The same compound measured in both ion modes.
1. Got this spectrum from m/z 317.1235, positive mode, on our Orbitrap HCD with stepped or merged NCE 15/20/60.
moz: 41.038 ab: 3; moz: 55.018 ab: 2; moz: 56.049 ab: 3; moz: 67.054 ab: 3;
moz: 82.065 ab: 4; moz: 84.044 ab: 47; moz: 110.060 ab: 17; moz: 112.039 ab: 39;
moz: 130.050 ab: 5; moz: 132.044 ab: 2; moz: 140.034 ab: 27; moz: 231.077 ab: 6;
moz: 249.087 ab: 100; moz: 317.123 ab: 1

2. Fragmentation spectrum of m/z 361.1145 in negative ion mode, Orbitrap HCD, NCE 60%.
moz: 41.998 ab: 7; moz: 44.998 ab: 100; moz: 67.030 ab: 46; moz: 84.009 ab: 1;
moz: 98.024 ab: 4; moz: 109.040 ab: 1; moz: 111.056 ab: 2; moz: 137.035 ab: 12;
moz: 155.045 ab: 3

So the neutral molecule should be 316.1162 from 317.1235 as [M+H]+, 316.1163 from 361.1145 as [M+HCOO]-.
Empirical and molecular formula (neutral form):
C15H16N4O4
Main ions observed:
from the [M+HCOO]- precursor, 155.045 C6H7N2O3-, 137.035 C6H5N2O2-, 98.024 C4H4NO2-, 67.030 C3H3N2-, 41.998 CNO-
SMILES:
n1cccn1C(CNC(=O)CN1C(=O)CCC1=O)c1ccco1
